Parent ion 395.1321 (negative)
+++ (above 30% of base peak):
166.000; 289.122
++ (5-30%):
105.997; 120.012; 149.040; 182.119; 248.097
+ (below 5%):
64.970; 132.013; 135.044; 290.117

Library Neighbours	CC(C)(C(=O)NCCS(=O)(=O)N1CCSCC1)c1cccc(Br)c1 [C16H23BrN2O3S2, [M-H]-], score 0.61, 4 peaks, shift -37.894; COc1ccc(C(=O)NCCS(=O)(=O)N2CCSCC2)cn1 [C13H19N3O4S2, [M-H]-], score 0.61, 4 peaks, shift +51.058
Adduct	[M+HCOO]-
Candidate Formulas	C14H26N2O4S2 (+1.4 ppm), C12H15FN10O2 (-7.0 ppm), C18H22O7 (-7.6 ppm), C10H24ClFN4O6 (-8.4 ppm); 77 CHNOPSFCl formulas within 10 ppm
Formula	C14H26N2O4S2
Smiles	CC1CCC(CCC(=O)NCCS(=O)(=O)N2CCSCC2)O1
Instrument	Bruker timsTOF Pro 2
Collision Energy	40 eV
Ccs	203.7
